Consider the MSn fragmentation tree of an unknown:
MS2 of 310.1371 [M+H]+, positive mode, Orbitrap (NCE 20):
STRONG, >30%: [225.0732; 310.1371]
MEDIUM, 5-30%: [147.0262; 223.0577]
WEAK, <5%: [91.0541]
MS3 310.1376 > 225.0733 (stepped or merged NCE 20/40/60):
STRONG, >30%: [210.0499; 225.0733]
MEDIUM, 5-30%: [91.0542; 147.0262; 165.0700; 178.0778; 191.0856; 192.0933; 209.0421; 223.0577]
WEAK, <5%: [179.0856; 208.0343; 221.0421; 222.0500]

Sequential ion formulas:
C18H20N3S+ -(C3H7N3)-> C15H13S+
Question: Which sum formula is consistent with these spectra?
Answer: C18H19N3S
Question: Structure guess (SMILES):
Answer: c1ccc2c(c1)CSc1ccccc1C2CNC1=NCCN1
